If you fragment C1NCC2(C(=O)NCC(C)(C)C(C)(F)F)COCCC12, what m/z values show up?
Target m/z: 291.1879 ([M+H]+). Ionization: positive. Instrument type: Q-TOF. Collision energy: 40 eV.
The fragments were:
291.189 | 14 [C14H25F2N2O2+]; 273.178 | 12 [C14H23F2N2O+]; 154.087 | 55 [C8H12NO2+]; 153.103 | 17; 126.092 | 100 [C7H12NO+]; 125.060 | 33 [C7H9O2+]; 97.065 | 59 [C6H9O+]; 82.066 | 37 [C5H8N+]
